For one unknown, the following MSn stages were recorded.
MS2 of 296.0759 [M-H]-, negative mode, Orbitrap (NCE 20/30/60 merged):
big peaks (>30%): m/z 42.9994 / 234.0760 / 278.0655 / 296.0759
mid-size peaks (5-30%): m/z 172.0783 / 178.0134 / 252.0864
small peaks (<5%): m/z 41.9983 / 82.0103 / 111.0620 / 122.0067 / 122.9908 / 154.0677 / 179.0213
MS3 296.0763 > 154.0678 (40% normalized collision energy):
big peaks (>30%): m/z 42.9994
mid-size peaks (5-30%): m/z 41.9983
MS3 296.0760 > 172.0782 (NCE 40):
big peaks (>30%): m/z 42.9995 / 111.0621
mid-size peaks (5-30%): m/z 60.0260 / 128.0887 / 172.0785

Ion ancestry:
C12H15BNO5S- -(C6H6O2S)-> C6H9BNO3-
C12H15BNO5S- -(C6H4OS)-> C6H11BNO4-
Predicted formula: C12H16BNO5S
Which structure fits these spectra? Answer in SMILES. O=C(O)CC1CCC(NC(=O)Cc2cccs2)B(O)O1
Q: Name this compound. Vaborbactam
